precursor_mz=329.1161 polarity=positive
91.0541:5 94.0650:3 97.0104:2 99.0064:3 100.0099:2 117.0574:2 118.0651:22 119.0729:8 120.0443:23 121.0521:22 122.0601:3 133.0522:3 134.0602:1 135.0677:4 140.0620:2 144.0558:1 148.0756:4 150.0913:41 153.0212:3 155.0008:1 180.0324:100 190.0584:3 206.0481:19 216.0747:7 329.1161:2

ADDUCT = [M+H]+
NEUTRAL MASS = 328.1091
FORMULA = C17H17ClN4O
SMILES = N1(c2ncc(C#N)cc2Cl)CCN(c2ccccc2OC)CC1
INSTRUMENT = Orbitrap ID-X
COLLISION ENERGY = NCE 45%
